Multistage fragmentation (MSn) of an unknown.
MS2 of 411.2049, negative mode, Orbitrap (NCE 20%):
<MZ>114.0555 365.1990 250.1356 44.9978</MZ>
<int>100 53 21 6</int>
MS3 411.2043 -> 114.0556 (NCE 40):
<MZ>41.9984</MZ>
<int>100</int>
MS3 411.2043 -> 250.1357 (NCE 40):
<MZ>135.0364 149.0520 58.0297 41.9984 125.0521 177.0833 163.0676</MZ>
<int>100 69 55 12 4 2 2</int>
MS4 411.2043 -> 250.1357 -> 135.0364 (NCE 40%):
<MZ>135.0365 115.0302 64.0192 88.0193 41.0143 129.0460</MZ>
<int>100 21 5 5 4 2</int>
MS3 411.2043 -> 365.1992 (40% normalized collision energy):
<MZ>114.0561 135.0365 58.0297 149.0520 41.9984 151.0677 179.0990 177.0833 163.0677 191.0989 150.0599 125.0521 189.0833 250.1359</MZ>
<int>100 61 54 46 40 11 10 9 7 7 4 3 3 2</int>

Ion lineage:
C19H28FN4O5- -(C14H20FN3O3)-> C5H8NO2-
C19H28FN4O5- -(C6H11NO4)-> C13H17FN3O- -(C6H13NO)-> C7H4FN2-
C19H28FN4O5- -(CH2O2)-> C18H26FN4O3-
{"adduct": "[M+HCOO]-", "formula": "C18H27FN4O3", "smiles": "CC(=O)N1CCCN(c2ccc(F)cc2NC(=O)NC(C)(C)CO)CC1"}
